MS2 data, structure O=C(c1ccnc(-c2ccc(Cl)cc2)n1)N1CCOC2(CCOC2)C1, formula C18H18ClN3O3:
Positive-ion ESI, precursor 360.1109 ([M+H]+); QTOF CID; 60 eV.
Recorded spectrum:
+++ (above 30% of base peak): m/z 138.0113, 162.0116, 189.0220, 191.0381
++ (5-30%): m/z 83.0496, 111.0000, 155.0613
+ (below 5%): m/z 102.0345, 128.0503, 129.0453, 164.0270, 216.0332
CCS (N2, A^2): 183.8
